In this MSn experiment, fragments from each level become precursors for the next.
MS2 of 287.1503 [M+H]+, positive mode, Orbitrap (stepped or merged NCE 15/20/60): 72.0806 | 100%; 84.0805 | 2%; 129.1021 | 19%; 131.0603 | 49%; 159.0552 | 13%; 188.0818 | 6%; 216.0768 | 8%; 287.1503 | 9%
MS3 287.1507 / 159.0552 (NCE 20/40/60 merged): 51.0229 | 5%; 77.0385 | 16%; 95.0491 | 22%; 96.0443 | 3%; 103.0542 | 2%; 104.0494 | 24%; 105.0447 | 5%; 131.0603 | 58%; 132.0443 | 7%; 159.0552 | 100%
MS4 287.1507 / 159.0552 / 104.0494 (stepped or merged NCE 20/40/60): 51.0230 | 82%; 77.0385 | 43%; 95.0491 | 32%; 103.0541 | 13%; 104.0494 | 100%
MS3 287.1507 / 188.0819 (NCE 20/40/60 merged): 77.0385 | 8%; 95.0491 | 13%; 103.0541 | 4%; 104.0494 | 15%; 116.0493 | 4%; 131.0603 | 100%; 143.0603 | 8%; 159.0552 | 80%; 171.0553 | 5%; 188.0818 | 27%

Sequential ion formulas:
C15H19N4O2+, minus C6H12N2O gives C9H7N2O+, minus C2HNO gives C7H6N+
C15H19N4O2+, minus C5H9NO gives C10H10N3O+
{"formula": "C15H18N4O2", "smiles": "O=C(Cc1ccc2[nH]ncc2c1)NCC(=O)N1CCCC1"}
